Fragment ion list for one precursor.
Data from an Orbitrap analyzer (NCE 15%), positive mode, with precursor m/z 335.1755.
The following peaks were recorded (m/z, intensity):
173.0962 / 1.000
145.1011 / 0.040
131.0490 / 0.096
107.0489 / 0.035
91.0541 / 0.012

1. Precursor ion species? [M+H]+
2. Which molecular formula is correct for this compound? C21H22N2O2
3. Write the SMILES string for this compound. N#Cc1ccc(OCCNC2CC3(CCC3)Oc3ccccc32)cc1
